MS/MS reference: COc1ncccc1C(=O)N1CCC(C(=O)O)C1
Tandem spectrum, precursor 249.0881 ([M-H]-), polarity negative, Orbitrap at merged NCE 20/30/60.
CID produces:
{"mz": [249.087, 217.061, 205.098, 108.045, 106.029, 94.029, 41.998],
 "intensity": [1.000, 0.036, 0.823, 0.097, 0.029, 0.315, 0.066],
 "annotation": ["C12H13N2O4-", "C11H9N2O3-", "C11H13N2O2-", "C6H6NO-", "C6H4NO-", "C5H4NO-", "CNO-"]}
